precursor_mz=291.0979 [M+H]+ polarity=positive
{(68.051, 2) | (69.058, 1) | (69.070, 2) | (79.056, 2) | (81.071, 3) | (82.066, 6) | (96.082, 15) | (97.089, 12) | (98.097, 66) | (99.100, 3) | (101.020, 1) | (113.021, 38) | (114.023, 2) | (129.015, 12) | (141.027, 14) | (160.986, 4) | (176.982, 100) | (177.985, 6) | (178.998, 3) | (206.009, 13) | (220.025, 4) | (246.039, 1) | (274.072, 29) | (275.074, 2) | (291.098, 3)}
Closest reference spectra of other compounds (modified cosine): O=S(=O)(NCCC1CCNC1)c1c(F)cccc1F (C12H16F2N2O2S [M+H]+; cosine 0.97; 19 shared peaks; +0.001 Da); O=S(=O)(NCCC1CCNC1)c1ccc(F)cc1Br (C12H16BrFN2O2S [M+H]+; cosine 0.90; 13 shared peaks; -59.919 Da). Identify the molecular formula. C12H16F2N2O2S. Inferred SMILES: O=S(=O)(NCCC1CCNC1)c1cc(F)ccc1F. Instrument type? Bruker timsTOF Pro 2. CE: 40 eV. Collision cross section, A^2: 161.7.
